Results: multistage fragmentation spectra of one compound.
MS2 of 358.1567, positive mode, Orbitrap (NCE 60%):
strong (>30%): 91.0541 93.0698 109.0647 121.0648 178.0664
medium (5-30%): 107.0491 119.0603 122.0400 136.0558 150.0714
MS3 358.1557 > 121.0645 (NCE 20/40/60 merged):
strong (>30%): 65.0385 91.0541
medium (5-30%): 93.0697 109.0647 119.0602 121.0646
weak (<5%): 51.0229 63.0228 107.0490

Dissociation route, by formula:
C19H21FN3O3+ -(C11H12FN3O2)-> C8H9O+
Adduct:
[M+H]+
Determine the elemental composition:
C19H20FN3O3
Inferred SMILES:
COc1ccccc1CNC(=O)NC1CC(=O)N(c2cccc(F)c2)C1
